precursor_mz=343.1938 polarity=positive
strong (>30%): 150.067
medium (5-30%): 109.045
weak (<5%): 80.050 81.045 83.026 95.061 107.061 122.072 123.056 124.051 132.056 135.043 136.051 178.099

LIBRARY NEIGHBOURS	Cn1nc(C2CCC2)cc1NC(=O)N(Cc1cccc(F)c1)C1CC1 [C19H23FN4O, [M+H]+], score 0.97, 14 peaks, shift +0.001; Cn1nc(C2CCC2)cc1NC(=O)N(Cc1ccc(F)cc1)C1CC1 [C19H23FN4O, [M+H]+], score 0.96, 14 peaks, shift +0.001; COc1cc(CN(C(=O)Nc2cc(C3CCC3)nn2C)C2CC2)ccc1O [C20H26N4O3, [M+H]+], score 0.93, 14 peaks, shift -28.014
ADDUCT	[M+H]+
NEUTRAL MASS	342.1856
FORMULA	C19H23FN4O
PRECURSOR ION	C19H24FN4O+
FRAGMENTS	178.099 C9H12N3O+, 150.067 C7H8N3O+, 109.045 C7H6F+
DIAGNOSTIC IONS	109.045 = fluorobenzyl
NAME	3-(3-cyclobutyl-1-methyl-1H-pyrazol-5-yl)-1-cyclopropyl-1-[(2-fluorophenyl)methyl]urea
SMILES	O=C(Nc1cc(C2CCC2)nn1C)N(Cc1ccccc1F)C1CC1
INSTRUMENT	Bruker timsTOF Pro 2
COLLISION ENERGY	60 eV
CCS	187.5
